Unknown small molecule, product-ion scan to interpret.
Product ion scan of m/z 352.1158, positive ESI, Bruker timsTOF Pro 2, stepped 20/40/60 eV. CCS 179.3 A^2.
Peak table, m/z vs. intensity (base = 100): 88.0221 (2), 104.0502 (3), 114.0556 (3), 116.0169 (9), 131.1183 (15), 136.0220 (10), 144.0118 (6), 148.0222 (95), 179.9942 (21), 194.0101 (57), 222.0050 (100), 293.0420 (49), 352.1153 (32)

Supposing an [M+H]+ ion, M works out to 352.1158 - 1.0073 = 351.1085 Da.
10 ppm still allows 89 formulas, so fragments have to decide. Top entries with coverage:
C8H14F5N7O3 +2.0 ppm, 73%
C10H20F3N3O5S +2.7 ppm, 95%
C16H21N3O2S2 +2.9 ppm, 100%
The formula C16H21N3O2S2 best accounts for the observed fragments, at +2.9 ppm and RDBE 8.
Main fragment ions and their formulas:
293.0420 C13H13N2O2S2+, loss of C3H9N
222.0050 C10H8NOS2+, loss of C6H14N2O
194.0101 C9H8NS2+, loss of C7H14N2O2
179.9942 C8H6NS2+, loss of C8H16N2O2
148.0222 C8H6NS+, loss of C8H16N2O2S
Substructures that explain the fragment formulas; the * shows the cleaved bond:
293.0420 *C(=O)CN(C)C(=O)CSCc1nc2ccccc2s1
222.0050 *C(=O)CSCc1nc2ccccc2s1
194.0101 *CSCc1nc2ccccc2s1
179.9942 *SCc1nc2ccccc2s1
Conclusion: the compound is CC(C)NC(=O)CN(C)C(=O)CSCc1nc2ccccc2s1, formula C16H21N3O2S2.
